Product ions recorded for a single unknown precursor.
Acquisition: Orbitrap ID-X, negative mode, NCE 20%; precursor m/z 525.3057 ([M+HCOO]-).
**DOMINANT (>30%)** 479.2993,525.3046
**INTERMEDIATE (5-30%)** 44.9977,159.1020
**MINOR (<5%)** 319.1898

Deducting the [M+HCOO]- adduct from the precursor gives 525.3057 - 44.9982 = 480.3075 Da.
Of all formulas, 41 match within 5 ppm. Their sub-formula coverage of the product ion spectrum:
C25H46F2O4S -2.1 ppm, 100%
C21H37FN10O2 -2.1 ppm, 100%
C27H44O7 -2.5 ppm, 100%
C28H48O2S2 -4.3 ppm, 100%
Equal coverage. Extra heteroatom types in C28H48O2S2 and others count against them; C27H44O7 stands (-2.5 ppm, RDBE 6).
The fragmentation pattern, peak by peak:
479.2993 C27H43O7-, loss of formic acid from the adduct (CH2O2)
319.1898 C19H27O4-, loss of C9H18O5
159.1020 C8H15O3-, loss of C20H30O6
Substructure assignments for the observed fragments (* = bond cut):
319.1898 *C1CCC2(O)C3=CC(=O)C4CC(O)C(O)CC4(C)C3CCC12C
159.1020 *C(C)(O)C(O)CCC(C)(C)O
Natural-product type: Terpenoids; Steroids
List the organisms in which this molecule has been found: Rhaponticum carthamoides, Ajuga reptans and others
Identified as 20-HYDROXYECDYSONE (C27H44O7); SMILES: CC(C)(O)CCC(O)C(C)(O)C1CCC2(O)C3=CC(=O)C4CC(O)C(O)CC4(C)C3CCC12C
